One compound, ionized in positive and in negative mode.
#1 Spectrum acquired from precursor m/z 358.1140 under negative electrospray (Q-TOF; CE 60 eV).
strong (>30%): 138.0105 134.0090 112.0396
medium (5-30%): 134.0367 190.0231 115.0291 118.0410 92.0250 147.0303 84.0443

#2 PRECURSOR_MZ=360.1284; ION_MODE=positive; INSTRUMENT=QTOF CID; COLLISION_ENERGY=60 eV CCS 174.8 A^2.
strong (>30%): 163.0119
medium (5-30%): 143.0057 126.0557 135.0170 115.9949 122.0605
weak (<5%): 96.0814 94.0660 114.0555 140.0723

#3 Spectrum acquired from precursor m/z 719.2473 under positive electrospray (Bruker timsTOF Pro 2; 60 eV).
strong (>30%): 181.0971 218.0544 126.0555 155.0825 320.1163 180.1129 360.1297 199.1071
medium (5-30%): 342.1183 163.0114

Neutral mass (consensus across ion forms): 359.1213 from 358.1140 as [M-H]-, 359.1211 from 360.1284 as [M+H]+, 359.1200 from 719.2473 as [2M+H]+
formula	C14H16F3N5O3
fragments	from the [2M+H]+ precursor, 181.0971 C9H13N2O2+; 180.1129 C9H14N3O+; 163.0114 C5H2F3N2O+
smiles	CNC(=O)C1CC(=O)N(C2CN(C(=O)c3nc[nH]c3C(F)(F)F)C2)C1
